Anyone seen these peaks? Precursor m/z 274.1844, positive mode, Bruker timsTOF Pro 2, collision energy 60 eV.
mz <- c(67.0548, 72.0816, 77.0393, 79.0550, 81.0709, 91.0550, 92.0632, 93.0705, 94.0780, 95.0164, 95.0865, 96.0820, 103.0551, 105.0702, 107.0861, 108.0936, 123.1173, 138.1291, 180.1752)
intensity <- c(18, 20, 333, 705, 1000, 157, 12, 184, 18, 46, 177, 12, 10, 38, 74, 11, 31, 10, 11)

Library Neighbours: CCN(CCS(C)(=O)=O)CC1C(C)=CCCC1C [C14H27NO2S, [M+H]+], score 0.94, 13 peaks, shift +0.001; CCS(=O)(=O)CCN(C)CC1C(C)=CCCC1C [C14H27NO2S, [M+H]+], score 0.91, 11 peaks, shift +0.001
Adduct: [M+H]+
Formula: C14H27NO2S
Rdbe: 2
Name: [(2,6-dimethylcyclohex-2-en-1-yl)methyl](1-methanesulfonylpropan-2-yl)methylamine
Smiles: CC1=CCCC(C)C1CN(C)C(C)CS(C)(=O)=O
